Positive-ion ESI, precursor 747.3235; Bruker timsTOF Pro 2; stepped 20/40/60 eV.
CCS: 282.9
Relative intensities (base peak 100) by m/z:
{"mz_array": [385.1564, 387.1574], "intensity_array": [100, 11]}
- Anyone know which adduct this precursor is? [2M+Na]+
- Empirical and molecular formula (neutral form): C19H26N2O3S
- Count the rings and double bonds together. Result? 8
